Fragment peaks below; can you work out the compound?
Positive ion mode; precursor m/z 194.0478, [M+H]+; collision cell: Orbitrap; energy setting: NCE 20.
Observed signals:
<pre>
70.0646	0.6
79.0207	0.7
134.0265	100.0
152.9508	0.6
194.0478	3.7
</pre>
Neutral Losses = C2H4O2 (acetic acid) to 134.0265
Formula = C6H11NO4S
Groups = carboxylic acid; sulfonamide
Smiles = O=C(O)CCN1CCCS1(=O)=O
Name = 3-(1,1-dioxo-1,2-thiazolidin-2-yl)propanoic acid
